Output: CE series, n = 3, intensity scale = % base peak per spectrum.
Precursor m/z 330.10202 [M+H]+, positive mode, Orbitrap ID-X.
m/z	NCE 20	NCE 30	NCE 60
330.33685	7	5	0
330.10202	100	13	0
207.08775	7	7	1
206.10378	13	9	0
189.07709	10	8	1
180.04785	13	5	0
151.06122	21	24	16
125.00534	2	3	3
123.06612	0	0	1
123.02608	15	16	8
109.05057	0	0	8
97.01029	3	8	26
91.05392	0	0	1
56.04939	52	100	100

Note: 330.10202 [C15H16N5O2S+] is the top peak at low CE, replaced by 56.04939 [C3H6N+] once the energy is high.
{"fragments": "206.10378 C9H12N5O+; 180.04785 C9H10NOS+; 151.06122 C6H7N4O+; 97.01029 C5H5S+; 56.04939 C3H6N+", "formula": "C15H15N5O2S", "smiles": "Cc1cc(OC2CN(C(=O)Cc3ccsc3)C2)n2ncnc2n1"}
